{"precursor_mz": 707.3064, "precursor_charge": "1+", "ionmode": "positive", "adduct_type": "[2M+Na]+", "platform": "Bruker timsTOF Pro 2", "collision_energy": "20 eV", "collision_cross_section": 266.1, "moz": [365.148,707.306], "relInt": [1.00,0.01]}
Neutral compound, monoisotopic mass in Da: 342.1580
Formula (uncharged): C19H22N2O4
Key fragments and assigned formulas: 365.148 C19H22N2NaO4+
